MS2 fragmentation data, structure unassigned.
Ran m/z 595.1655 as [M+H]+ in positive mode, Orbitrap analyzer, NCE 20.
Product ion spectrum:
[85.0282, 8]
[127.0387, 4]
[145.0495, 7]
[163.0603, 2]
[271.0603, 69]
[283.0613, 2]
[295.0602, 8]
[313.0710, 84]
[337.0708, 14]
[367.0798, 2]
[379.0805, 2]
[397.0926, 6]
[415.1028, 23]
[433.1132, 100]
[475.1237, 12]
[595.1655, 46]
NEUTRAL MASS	594.1585
FORMULA	C27H30O15
CLASS	Flavonoids / Flavonoid glycosides
GROUPS	phenol; alcohol; glycoside; benzene ring
SMILES	O=c1cc(-c2ccc(O)cc2)oc2c(C3OC(CO)C(O)C(O)C3OC3OC(CO)C(O)C(O)C3O)c(O)cc(O)c12
REPORTED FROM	Cannabis sativa, Trollius ledebouri, Adonis aleppica
